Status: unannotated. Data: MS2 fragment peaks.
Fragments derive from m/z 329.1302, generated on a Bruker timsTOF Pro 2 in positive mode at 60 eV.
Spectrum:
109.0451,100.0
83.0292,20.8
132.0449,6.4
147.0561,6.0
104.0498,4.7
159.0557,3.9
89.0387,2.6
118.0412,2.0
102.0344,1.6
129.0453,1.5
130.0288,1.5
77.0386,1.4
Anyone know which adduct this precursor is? [M+H]+. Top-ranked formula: C18H17FN2O3. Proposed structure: c1(COCC(O)Cn2ncc3ccccc3c2=O)ccccc1F.
